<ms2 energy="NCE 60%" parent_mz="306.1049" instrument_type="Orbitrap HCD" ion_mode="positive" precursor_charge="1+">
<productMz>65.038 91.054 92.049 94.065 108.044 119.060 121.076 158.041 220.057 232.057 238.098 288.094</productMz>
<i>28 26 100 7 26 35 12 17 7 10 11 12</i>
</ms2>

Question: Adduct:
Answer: [M+H]+
Question: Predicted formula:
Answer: C15H13F2N3O2
Question: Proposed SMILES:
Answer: O=C(Nc1ccc(OC(F)F)cc1)c1cc2c(nn1)CCC2
